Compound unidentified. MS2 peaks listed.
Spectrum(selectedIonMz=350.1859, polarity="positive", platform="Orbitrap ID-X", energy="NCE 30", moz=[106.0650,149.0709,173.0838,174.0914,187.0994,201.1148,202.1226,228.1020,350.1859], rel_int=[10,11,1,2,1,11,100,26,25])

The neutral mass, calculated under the [M+H]+ assumption, is 350.1859 - 1.0073 = 349.1786 Da.
19 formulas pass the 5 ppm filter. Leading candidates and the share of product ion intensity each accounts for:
C21H23N3O2 -1.2 ppm, 100%
C12H25FN7O2P -1.5 ppm, 99%
C18H24FN3O3 -4.4 ppm, 100%
Coverage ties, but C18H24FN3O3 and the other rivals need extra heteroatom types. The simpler C21H23N3O2 is right (-1.2 ppm; RDBE 12).
Proposed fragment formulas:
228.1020 C14H14NO2+, loss of C7H10N2
202.1226 C13H16NO+, loss of C8H8N2O
201.1148 C13H15NO+, loss of C8H9N2O
149.0709 C8H9N2O+, loss of C13H15NO
106.0650 C7H8N+, loss of C14H16N2O2
Rough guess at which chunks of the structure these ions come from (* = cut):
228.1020 *C(=O)c1cc(-c2ccc(OC)cc2)cn1CC
202.1226 *c1cc(-c2ccc(OC)cc2)cn1CC
201.1148 *c1cc(-c2ccc(OC)cc2)cn1CC
149.0709 *C(=O)NC(C)c1cccnc1
Conclusion: 1-ETHYL-4-(4-METHOXYPHENYL)-N-[1-(PYRIDIN-3-YL)ETHYL]-1H-PYRROLE-2-CARBOXAMIDE, C21H23N3O2, CCn1cc(-c2ccc(OC)cc2)cc1C(=O)NC(C)c1cccnc1.
